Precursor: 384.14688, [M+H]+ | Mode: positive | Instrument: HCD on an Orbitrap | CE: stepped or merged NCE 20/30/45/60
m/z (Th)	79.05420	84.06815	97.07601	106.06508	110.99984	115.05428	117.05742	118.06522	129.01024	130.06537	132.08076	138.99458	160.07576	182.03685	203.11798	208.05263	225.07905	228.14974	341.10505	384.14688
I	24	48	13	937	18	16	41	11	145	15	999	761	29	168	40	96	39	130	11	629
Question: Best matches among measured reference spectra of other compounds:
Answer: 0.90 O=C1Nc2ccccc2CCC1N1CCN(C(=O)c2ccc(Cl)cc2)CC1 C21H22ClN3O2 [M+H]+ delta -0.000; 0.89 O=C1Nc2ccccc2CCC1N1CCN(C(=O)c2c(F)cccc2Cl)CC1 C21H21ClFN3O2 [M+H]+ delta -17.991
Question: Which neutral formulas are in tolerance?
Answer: C21H22ClN3O2 (-1.2 ppm), C17H20F3N5S (+1.2 ppm), C16H25ClF3N3S (-3.6 ppm), C16H24F3NO4S (+4.7 ppm); 48 CHNOPSFCl formulas within 5 ppm
Question: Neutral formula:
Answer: C21H22ClN3O2
Question: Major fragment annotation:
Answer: 138.99458 C7H4ClO+, 132.08076 C9H10N+, 106.06508 C7H8N+
Question: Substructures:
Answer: amide, lactam, tertiary amine, benzene ring, piperazine, aryl chloride
Question: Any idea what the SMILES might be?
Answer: O=C1Nc2ccccc2CCC1N1CCN(C(=O)c2cccc(Cl)c2)CC1
